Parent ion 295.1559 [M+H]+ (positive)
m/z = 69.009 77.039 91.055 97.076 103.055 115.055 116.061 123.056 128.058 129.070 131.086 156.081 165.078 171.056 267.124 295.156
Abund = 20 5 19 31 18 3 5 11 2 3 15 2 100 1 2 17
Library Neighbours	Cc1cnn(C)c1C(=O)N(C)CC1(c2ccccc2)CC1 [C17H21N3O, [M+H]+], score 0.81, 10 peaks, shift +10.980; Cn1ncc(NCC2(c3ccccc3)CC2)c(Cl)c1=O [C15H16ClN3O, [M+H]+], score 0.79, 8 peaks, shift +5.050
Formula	C17H18N4O
Groups	benzene ring; pyrazole
Smiles	Cc1cnn(C)c1-c1nc(C2(c3ccccc3)CCC2)no1
Name	5-(1,4-dimethyl-1H-pyrazol-5-yl)-3-(1-phenylcyclobutyl)-1,2,4-oxadiazole
Instrument	Bruker timsTOF Pro 2
Collision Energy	20/40/60 eV combined
Ccs	176.0
